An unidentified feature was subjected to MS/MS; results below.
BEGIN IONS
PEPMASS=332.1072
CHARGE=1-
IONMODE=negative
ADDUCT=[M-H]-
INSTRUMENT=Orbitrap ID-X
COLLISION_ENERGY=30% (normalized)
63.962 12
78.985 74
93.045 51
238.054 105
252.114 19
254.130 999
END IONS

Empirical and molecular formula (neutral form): C16H19N3O3S. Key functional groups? amide; aniline nitrogen; sulfonamide; benzene ring; pyridine. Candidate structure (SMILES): Cc1ccc(C)c(N(CC(=O)Nc2cccnc2)S(C)(=O)=O)c1.
